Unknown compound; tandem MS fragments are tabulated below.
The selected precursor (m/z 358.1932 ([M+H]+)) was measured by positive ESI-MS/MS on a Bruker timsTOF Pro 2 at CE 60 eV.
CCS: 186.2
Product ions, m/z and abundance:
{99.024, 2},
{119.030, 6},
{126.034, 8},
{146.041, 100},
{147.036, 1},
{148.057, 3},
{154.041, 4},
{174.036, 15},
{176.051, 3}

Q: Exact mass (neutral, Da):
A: 357.1853
Q: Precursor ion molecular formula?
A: C20H25FN3O2+
Q: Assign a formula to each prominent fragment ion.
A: 174.036 C10H5FNO+; 148.057 C9H7FN+; 146.041 C9H5FN+; 126.034 C9H4N+
Q: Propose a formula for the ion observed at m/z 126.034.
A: C9H4N+
Q: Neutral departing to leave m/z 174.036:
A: C10H20N2O
Q: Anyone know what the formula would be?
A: C20H24FN3O2
Q: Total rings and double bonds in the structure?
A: 10
Q: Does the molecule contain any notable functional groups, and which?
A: amide; tertiary amine; benzene ring; pyridine; piperidine; morpholine; aryl fluoride
Q: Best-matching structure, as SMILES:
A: O=C(c1cnc2ccc(F)cc2c1)N1CCC(CN2CCOCC2)CC1
Q: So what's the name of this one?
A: 6-fluoro-3-{4-[(morpholin-4-yl)methyl]piperidine-1-carbonyl}quinoline
